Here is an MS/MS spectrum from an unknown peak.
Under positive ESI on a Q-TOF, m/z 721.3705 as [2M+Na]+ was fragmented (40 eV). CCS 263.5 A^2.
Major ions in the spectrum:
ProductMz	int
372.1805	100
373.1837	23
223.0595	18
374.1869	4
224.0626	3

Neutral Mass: 349.1903
Formula: C20H23N5O
Rdbe: 12
Smiles: Cc1ccc(C(C)N(C)C(=O)Nc2ccn(Cc3ccccn3)n2)cc1
